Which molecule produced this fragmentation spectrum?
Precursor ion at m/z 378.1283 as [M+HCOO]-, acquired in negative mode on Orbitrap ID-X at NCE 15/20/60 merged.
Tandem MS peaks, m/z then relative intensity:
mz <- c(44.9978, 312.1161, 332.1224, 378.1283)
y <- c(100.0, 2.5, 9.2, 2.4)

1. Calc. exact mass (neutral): 333.1300
2. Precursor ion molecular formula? C15H19F3N3O5-
3. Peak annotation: 332.1224 C14H17F3N3O3-
4. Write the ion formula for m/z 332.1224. C14H17F3N3O3-
5. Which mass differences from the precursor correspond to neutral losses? CH2O2 (formic acid from the adduct) to 332.1224
6. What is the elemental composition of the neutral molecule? C14H18F3N3O3
7. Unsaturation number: 6
8. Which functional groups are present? alcohol; urea; pyridine; piperidine; trifluoromethyl
9. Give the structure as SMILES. O=C(NCc1cccnc1OCC(F)(F)F)N1CCCC(O)C1
10. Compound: 3-hydroxy-N-{[2-(2,2,2-trifluoroethoxy)pyridin-3-yl]methyl}piperidine-1-carboxamide
